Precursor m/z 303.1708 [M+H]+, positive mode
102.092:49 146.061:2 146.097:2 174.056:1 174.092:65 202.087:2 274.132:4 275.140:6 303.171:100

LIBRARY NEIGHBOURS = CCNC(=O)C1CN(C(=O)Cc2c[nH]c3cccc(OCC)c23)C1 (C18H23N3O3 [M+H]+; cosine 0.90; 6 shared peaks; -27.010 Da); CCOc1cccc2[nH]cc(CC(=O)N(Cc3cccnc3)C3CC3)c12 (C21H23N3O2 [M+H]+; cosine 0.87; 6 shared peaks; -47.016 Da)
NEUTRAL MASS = 302.1630
FORMULA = C17H22N2O3
FRAGMENTS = 275.140 C15H19N2O3+; 174.092 C11H12NO+; 102.092 C5H12NO+
SMILES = C1(OCC)CN(C(=O)Cc2c[nH]c3cccc(OCC)c23)C1
NAME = 2-(4-ethoxy-1H-indol-3-yl)-1-(3-ethoxyazetidin-1-yl)ethan-1-one
INSTRUMENT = Bruker timsTOF Pro 2
COLLISION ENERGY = 20 eV
CCS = 173.3
